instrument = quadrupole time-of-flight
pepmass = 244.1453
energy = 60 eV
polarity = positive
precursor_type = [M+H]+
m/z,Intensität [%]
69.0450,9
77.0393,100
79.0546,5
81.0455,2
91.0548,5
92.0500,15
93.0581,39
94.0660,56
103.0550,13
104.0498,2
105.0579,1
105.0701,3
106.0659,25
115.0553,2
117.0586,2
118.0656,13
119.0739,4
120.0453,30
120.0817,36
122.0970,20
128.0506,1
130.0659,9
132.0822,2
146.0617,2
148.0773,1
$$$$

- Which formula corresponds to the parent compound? C14H17N3O
- Resolved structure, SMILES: O=C(CCn1cccn1)N(CC)c1ccccc1
